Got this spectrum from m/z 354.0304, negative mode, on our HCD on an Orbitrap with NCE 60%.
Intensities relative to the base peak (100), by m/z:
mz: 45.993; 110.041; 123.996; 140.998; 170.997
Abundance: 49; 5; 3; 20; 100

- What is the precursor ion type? [M+HCOO]-
- From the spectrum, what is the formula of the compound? C13H9ClFN3O3
- Label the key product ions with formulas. 170.997 C6H4ClN2O2-; 123.996 C6H3ClN-; 110.041 C6H5FN-; 45.993 NO2-
- Predicted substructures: nitro, urea, benzene ring, aryl fluoride, aryl chloride
- Identify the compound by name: DTHIB
- Translate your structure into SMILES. O=C(Nc1ccc(F)cc1)Nc1ccc(Cl)c([N+](=O)[O-])c1
